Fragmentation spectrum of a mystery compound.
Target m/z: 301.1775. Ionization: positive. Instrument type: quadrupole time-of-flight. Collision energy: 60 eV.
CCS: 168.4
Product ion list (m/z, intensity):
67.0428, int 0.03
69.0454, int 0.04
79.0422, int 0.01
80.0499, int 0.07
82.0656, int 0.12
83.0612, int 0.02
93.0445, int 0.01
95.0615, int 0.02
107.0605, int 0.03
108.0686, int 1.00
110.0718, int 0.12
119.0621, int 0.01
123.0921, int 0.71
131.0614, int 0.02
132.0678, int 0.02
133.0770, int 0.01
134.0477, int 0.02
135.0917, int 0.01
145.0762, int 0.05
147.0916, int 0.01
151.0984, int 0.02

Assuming [M+H]+, subtracting the adduct gives 301.1775 - 1.0073 = 300.1702 Da for the neutral.
Neutral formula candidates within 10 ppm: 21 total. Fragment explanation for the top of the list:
C15H20N6O +1.2 ppm, 99%
C12H21FN6O2 -2.6 ppm, 98%
C13H25N4O2P -4.3 ppm, 97%
C14H25ClN4O -4.9 ppm, 95%
C14H24N2O5 +5.7 ppm, 89%
Going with C15H20N6O here - most fragments fit it, +1.2 ppm off, RDBE 9.
Subformula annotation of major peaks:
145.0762 C9H9N2+, loss of C6H12N4O
123.0921 C7H11N2+, loss of C8H10N4O
110.0718 C5H8N3+, loss of C10H13N3O
108.0686 C6H8N2+, loss of C9H13N4O
82.0656 C5H8N+, loss of C10H13N5O
80.0499 C5H6N+, loss of C10H15N5O
69.0454 C3H5N2+, loss of C12H16N4O
67.0428 C4H5N+, loss of C11H16N5O
Putative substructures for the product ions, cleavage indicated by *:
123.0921 *Nc1ccncc1CC
110.0718 *Cc1nnc(C)n1C*
108.0686 *Cc1cnccc1N*
80.0499 *c1ccncc1*
The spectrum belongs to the C15H20N6O compound CCc1cnccc1NC(=O)C1Cn2c(C)nnc2CN1C.
A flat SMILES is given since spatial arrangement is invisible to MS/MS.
